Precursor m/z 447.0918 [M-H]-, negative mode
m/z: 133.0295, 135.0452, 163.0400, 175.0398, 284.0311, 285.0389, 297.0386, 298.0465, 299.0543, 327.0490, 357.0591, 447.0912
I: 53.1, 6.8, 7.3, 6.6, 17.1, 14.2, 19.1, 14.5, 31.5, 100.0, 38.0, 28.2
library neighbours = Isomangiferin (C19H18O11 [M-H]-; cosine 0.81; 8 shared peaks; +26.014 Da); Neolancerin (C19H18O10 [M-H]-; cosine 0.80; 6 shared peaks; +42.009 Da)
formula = C21H20O11
fragments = 357.0591 C18H13O8-; 327.0490 C17H11O7-; 133.0295 C8H5O2-
rdbe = 12
np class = Shikimates and Phenylpropanoids; Flavonoids; Flavones
smiles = Oc1cc(O)c(C2OC(CO)C(O)C(O)C2O)c2oc(-c3ccc(O)c(O)c3)cc(=O)c12
name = Orientin
reported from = Passiflora incarnata, Vitex polygama, Trollius chinensis, Retama sphaerocarpa and others
instrument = Orbitrap ID-X, MSn scans merged into one pseudo-MS2
collision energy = NCE 20/30/40/60 merged
